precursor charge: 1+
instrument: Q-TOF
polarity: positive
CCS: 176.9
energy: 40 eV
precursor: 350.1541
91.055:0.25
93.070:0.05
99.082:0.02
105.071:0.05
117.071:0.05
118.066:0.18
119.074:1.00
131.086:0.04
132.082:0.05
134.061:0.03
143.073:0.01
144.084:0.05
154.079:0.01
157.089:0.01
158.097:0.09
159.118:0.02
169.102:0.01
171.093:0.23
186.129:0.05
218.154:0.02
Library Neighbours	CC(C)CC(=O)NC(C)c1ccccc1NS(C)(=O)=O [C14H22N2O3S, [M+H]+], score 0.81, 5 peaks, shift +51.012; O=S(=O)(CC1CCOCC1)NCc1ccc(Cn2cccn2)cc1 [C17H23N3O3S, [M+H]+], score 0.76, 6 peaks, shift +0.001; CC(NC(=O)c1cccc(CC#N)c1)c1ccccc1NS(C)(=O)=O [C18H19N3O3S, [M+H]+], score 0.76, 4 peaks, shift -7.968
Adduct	[M+H]+
Formula	C17H23N3O3S
Smiles	COCC1(S(=O)(=O)NCc2ccc(Cn3cccn3)cc2)CCC1
